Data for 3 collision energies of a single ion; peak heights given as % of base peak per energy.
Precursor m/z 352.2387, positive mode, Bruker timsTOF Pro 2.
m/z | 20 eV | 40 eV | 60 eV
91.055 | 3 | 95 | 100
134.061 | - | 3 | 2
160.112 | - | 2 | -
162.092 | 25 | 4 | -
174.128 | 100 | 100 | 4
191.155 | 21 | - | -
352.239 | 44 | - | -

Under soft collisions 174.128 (C12H16N+) leads; under hard collisions 91.055 (C7H7+) leads.
State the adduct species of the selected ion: [M+H]+. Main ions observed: 191.155 C12H19N2+; 174.128 C12H16N+; 162.092 C10H12NO+; 91.055 C7H7+. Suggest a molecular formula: C22H29N3O. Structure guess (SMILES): c1ccc(CN2CCCC(NC3CCCOC3c3ccncc3)C2)cc1.
